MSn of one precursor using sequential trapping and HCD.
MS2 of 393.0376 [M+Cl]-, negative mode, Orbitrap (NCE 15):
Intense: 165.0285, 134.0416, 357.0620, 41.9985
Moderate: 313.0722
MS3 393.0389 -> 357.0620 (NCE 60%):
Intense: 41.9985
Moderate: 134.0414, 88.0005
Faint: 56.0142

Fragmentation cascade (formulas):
C14H10ClF4N4O3- -(ClH)-> C14H9F4N4O3-
Which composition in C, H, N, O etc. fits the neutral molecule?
C14H10F4N4O3
Output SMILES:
O=c1onc(Cc2ccc(F)cc2)n1Cc1nc(CC(F)(F)F)no1
